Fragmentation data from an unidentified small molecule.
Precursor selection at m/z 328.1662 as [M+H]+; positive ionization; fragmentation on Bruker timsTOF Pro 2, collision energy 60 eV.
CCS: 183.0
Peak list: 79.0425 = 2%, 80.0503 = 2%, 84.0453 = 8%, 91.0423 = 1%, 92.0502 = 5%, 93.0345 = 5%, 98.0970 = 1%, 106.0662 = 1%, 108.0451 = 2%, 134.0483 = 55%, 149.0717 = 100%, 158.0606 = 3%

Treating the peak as [M+H]+ leaves a neutral of 328.1662 - 1.0073 = 327.1589 Da.
Accurate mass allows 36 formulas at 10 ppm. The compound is C18H21N3O3 (+1.9 ppm, 10 rings plus double bonds).
Interpretation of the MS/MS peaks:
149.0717 C8H9N2O+, loss of C10H13NO2
134.0483 C7H6N2O+, loss of C11H16NO2
93.0345 C6H5O+, loss of C12H17N3O2
92.0502 C6H6N+, loss of C12H16N2O3
84.0453 C4H6NO+, loss of C14H16N2O2
Substructures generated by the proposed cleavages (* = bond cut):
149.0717 *N(C)c1nc2ccccc2o1
134.0483 *N(*)c1nc2ccccc2o1
84.0453 *C1CC(=O)N(*)C1
The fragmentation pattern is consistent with C1C(=O)N(C2CCCC2)CC1C(=O)N(C)c1nc2ccccc2o1, formula C18H21N3O3.
